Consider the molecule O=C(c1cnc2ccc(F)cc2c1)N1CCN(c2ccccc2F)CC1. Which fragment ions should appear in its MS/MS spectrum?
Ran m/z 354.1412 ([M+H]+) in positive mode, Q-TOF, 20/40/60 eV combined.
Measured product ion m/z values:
m/z 101.039[4][C8H5+] 122.041[3][C7H5FN+] 124.056[3] 126.034[2][C9H4N+] 128.050[3][C9H6N+] 146.041[46][C9H5FN+] 148.056[31][C9H7FN+] 150.072[3] 174.036[6][C10H5FNO+] 176.051[100][C10H7FNO+] 177.083[4] 179.099[22] 231.094[4][C13H12FN2O+] 243.094[6][C14H12FN2O+] 354.142[47][C20H18F2N3O+].
Collision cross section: 189.4
